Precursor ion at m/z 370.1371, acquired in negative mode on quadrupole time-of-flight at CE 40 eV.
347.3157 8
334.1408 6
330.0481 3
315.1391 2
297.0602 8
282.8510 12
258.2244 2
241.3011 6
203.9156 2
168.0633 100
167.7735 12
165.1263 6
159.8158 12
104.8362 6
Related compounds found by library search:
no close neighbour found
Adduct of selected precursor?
[M-H]-
Write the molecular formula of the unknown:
C20H19F2N3O2
Structural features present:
nitrile; urea; benzene ring; morpholine; aryl fluoride
Which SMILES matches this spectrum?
CC(NC(=O)N1CCOC(c2ccc(F)c(F)c2)C1)c1cccc(C#N)c1
